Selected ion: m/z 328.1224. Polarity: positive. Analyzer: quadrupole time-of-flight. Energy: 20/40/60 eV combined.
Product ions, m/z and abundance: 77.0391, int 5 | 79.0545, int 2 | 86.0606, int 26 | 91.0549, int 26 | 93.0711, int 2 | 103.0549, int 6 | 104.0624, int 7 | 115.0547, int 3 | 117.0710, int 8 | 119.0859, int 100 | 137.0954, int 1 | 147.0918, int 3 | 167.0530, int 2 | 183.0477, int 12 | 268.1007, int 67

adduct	[M+H]+
neutral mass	327.1140
precursor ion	C15H22NO5S+
formula	C15H21NO5S
rdbe	6
groups	carboxylic acid, sulfonamide, benzene ring, morpholine
smiles	Cc1cc(C)c(S(=O)(=O)N2CCOCC2CC(=O)O)c(C)c1
